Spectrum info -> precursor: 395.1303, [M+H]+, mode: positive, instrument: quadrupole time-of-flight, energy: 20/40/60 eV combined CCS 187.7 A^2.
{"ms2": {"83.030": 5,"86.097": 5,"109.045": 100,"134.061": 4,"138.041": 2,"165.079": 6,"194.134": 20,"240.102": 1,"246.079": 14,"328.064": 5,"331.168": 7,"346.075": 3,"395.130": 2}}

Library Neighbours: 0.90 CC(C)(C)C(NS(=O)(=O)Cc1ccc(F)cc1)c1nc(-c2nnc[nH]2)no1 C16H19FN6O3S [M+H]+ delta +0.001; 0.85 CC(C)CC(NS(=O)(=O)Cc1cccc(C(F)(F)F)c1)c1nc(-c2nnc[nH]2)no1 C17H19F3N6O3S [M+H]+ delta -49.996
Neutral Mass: 394.1223
Formula: C16H19FN6O3S
Diagnostic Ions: 109.045 = fluorobenzyl
Rdbe: 10
Smiles: CC(C)CC(NS(=O)(=O)Cc1ccccc1F)c1nc(-c2nnc[nH]2)no1
